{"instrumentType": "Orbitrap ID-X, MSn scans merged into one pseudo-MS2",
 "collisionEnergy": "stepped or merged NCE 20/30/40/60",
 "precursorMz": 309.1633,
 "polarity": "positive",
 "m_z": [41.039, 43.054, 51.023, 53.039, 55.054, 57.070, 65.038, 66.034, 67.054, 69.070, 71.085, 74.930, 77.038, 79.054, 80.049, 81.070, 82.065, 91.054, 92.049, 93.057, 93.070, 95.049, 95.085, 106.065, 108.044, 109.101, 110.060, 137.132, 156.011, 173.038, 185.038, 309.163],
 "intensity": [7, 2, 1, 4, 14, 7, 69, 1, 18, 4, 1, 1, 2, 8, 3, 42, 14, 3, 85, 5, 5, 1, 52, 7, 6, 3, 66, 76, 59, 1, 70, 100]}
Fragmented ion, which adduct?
[M+H]+
Neutral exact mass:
308.1558
Q: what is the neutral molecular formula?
C16H24N2O2S
Which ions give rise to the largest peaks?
185.038 C7H9N2O2S+, 137.132 C10H17+, 92.049 C6H6N+
Which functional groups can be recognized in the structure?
aniline nitrogen; sulfonamide; benzene ring; pyrrolidine
Report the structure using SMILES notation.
CC1(C)CC2CC(C)(CN2S(=O)(=O)c2cccc(N)c2)C1
